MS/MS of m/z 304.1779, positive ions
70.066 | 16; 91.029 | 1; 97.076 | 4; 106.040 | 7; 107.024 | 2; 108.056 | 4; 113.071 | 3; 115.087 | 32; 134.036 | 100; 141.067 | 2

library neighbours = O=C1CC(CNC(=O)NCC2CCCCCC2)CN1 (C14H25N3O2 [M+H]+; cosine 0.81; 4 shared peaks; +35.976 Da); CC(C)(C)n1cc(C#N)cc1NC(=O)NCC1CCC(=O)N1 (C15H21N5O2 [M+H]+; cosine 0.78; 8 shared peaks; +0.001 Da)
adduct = [M+H]+
formula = C15H21N5O2
precursor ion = C15H22N5O2+
fragments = 134.036 C6H4N3O+; 115.087 C5H11N2O+; 70.066 C4H8N+
smiles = CC(C)(C)n1cc(C#N)cc1NC(=O)NC1CCCNC1=O
instrument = Bruker timsTOF Pro 2
collision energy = 40 eV
ccs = 178.3
